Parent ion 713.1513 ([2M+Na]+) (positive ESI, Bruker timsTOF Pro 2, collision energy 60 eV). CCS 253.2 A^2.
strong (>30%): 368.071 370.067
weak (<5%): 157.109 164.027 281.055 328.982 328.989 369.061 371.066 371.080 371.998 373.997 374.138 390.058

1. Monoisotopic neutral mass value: 345.0802
2. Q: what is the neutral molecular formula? C15H20ClNO4S
3. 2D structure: Cc1ccc(Cl)cc1S(=O)(=O)N1CCCC(CCC(=O)O)C1
4. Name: 3-[1-(5-chloro-2-methylbenzenesulfonyl)piperidin-3-yl]propanoic acid
